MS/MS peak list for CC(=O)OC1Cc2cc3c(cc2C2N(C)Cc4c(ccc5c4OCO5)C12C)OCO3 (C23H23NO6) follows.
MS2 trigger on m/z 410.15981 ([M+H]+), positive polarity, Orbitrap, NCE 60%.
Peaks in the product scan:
s (over 30%)	289.08712 [C19H13O3+]	261.09162 [C18H13O2+]	246.06833 [C17H10O2+]	231.08112	203.08596	202.08646 [C12H12NO2+]	190.08650 [C11H12NO2+]	135.04405 [C8H7O2+]
